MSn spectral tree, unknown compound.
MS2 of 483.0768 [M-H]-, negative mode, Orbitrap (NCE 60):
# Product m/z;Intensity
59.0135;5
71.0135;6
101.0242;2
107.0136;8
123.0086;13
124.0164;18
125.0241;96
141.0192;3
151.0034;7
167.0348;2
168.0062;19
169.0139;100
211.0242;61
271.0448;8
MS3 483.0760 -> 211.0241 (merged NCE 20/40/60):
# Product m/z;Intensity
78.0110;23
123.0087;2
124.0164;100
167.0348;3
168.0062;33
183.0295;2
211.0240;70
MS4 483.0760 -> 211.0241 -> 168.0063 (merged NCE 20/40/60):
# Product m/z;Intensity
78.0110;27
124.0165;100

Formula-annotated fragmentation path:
C20H19O14- -(C11H12O8)-> C9H7O6- -(C2H3O)-> C7H4O5-
- Give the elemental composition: C20H20O14
- Into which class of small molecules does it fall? Phenylpropanoids and polyketides / Tannins
- Structural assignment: O=C(OCC1OC(OC(=O)c2cc(O)c(O)c(O)c2)C(O)C(O)C1O)c1cc(O)c(O)c(O)c1
